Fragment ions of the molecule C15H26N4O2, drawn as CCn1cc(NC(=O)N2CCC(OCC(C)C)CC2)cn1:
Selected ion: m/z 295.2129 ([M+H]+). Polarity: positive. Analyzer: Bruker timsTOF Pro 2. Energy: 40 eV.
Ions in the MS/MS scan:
INTENSE: 110.035 [C4H4N3O+], 138.067 [C6H8N3O+] | MODERATE: 84.081 [C5H10N+] | FAINT: 82.040 [C3H4N3+]
